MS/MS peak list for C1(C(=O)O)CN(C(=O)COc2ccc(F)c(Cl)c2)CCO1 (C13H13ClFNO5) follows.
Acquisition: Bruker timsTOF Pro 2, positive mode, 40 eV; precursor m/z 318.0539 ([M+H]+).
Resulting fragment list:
86.0607	60
95.0302	35
127.0638	40
128.0710	28
128.9909	76
131.0065	46
159.0016	100
